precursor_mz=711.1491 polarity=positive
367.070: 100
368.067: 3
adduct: [2M+Na]+
neutral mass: 344.0806
formula: C15H15F3N2O2S
instrument: Bruker timsTOF Pro 2
collision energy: 20 eV
ccs: 252.1
